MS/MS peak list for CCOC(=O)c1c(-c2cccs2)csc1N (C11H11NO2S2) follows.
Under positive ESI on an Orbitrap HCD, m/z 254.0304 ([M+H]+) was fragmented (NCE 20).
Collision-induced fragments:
179.994,2 [C8H6NS2+]; 181.001,9 [C8H7NS2+]; 182.009,4 [C8H8NS2+]; 207.988,51 [C9H6NOS2+]; 225.999,100 [C9H8NO2S2+]; 254.030,80 [C11H12NO2S2+]
